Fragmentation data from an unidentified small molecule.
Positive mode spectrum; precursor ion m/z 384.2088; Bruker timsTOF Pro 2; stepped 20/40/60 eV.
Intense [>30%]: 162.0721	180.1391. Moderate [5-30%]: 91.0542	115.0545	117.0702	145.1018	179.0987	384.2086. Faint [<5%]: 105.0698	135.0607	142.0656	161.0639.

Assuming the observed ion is [M+H]+, M is 384.2088 - 1.0073 = 383.2015 Da.
Mass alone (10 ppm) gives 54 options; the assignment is C22H26FN3O2, error +1.6 ppm, RDBE 11.
MS2 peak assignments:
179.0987 C10H12FN2+, loss of C12H15NO2
162.0721 C10H9FN+, loss of C12H18N2O2
161.0639 C10H8FN+, loss of C12H19N2O2
117.0702 C9H9+, loss of C13H18FN3O2
115.0545 C9H7+, loss of C13H20FN3O2
105.0698 C8H9+, loss of C14H18FN3O2
91.0542 C7H7+, loss of C15H20FN3O2; benzyl/tropylium
Fragment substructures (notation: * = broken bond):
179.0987 *NCCc1c[nH]c2ccc(F)cc12
162.0721 *CCc1c[nH]c2ccc(F)cc12
161.0639 *CCc1c[nH]c2ccc(F)cc12
117.0702 *C(*)(C)Cc1ccccc1
The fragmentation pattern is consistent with CC(CO)(CNC(=O)NCCc1c[nH]c2ccc(F)cc12)Cc1ccccc1, formula C22H26FN3O2.
Note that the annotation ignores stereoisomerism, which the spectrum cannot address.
